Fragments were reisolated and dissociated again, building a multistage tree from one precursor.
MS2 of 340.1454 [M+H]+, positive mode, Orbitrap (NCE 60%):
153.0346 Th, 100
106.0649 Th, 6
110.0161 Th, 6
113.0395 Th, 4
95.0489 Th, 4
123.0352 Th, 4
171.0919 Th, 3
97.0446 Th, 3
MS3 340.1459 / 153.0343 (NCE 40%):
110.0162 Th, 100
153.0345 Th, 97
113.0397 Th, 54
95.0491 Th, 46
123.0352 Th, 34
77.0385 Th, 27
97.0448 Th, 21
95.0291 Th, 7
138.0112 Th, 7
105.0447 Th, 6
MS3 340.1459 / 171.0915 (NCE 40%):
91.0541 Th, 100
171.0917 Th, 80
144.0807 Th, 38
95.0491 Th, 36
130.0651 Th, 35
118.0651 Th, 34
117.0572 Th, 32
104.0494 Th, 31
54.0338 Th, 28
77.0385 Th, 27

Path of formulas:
C19H19FN3O2+, minus C11H13N3 gives C8H6FO2+
C19H19FN3O2+, minus C8H8FNO2 gives C11H11N2+
1. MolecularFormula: C19H18FN3O2
2. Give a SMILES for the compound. c1cc(CCNC(=O)c2ccc(OC)cc2F)nn1-c1ccccc1
